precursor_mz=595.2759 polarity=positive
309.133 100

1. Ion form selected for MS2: [2M+Na]+
2. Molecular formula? C15H18N4O2
3. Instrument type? Bruker timsTOF Pro 2
4. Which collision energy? 40 eV
5. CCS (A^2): 237.1
